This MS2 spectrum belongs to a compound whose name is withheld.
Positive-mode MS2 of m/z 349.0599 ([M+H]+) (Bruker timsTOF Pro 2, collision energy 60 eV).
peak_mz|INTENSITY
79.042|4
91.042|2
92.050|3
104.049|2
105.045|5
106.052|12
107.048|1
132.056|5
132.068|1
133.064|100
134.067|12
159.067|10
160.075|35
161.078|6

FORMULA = C14H12N4O5S
GROUPS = carboxylic acid, aniline nitrogen, sulfonamide, benzene ring, furan
SMILES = Cc1oc(C(=O)O)cc1S(=O)(=O)Nc1ccc(-c2nnc[nH]2)cc1
